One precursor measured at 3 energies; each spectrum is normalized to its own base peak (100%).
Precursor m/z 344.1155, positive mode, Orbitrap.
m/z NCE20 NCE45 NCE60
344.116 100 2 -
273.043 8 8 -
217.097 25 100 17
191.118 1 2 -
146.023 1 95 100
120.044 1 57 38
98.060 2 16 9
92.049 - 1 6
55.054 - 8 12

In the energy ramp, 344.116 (C18H19ClN3O2+) starts as the base peak and 146.023 (C8H4NO2+) ends as it.
1. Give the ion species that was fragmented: [M+H]+
2. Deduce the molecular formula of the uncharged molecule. C18H18ClN3O2
3. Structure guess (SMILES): O=C(Nc1ccc(C(=O)N2CCCC2)cc1)Nc1cccc(Cl)c1
